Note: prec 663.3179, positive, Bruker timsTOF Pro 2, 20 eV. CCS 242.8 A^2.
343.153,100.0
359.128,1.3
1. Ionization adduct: [2M+Na]+
2. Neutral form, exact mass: 320.1637
3. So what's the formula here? C19H20N4O
